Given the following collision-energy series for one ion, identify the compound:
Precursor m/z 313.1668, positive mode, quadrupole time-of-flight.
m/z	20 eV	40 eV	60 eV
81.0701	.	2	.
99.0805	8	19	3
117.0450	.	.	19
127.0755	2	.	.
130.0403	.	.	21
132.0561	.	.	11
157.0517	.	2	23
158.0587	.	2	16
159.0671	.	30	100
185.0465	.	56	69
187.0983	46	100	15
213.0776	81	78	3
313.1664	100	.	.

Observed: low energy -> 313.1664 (C17H21N4O2+) base peak; high energy -> 159.0671 (C8H7N4+) base peak.
1. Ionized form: [M+H]+
2. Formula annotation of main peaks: 213.0776 C11H9N4O+; 187.0983 C10H11N4+; 185.0465 C9H5N4O+; 159.0671 C8H7N4+; 157.0517 C8H5N4+; 99.0805 C6H11O+
3. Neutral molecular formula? C17H20N4O2
4. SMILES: CCn1c(NC(=O)C2CCCOC2C)nc2cc(C#N)ccc21
